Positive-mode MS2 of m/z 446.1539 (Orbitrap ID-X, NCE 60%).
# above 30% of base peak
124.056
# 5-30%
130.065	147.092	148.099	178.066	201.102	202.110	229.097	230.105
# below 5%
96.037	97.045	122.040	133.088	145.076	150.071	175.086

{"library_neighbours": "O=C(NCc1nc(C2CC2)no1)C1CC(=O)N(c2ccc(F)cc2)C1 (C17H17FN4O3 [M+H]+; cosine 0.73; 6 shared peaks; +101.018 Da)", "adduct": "[M+H]+", "formula": "C22H24FN3O4S", "smiles": "CCS(=O)(=O)N1CCCc2cc(NC(=O)C3CC(=O)N(c4ccc(F)cc4)C3)ccc21"}
